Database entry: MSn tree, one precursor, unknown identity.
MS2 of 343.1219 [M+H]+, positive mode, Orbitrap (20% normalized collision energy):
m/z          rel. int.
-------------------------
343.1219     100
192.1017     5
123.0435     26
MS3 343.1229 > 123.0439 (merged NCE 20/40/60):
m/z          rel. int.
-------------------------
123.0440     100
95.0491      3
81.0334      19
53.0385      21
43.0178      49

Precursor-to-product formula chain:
C17H19N4O2S+ -(C10H12N4S)-> C7H7O2+
Q: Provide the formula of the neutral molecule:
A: C17H18N4O2S
Q: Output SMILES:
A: Cc1cc(C(=O)N2CCN(c3ncnc4ccsc34)CC2)c(C)o1
